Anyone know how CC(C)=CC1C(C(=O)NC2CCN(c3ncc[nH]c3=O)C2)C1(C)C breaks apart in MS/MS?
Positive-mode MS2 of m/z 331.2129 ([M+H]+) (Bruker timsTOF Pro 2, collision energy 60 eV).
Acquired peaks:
81.071 100
79.055 60
77.040 30
93.071 28
91.055 24
95.086 22
105.070 20
164.083 13
109.065 12
67.055 10
124.051 10
123.117 9
94.042 7
97.041 6
108.094 6
121.066 5
Ion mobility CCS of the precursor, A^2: 188.0
